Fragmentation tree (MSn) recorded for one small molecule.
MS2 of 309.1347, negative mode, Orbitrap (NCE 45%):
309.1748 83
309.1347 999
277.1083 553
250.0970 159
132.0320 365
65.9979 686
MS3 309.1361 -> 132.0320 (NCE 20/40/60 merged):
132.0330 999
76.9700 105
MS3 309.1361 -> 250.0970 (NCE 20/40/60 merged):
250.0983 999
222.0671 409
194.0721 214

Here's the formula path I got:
C17H17N4O2- -(C2H5NO)-> C15H12N3O-
1. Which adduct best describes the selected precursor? [M-H]-
2. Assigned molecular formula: C17H18N4O2
3. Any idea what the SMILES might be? COC(=O)C(C#N)c1nc2ccccc2nc1N1CCCCC1
